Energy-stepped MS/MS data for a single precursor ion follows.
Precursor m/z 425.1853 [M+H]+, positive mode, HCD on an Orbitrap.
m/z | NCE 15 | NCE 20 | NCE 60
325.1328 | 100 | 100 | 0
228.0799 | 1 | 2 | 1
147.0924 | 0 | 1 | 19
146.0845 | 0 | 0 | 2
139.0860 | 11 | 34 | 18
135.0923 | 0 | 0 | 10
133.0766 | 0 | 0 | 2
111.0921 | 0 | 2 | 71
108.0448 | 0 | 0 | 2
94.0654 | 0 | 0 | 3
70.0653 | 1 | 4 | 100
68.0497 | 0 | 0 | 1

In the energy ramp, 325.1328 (C14H21N4O3S+) starts as the base peak and 70.0653 (C4H8N+) ends as it.
MolecularFormula: C19H28N4O5S
Predicted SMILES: C(=O)(NCCN1c2ccccc2N(C)S1(=O)=O)C1CCCN1C(=O)OC(C)(C)C
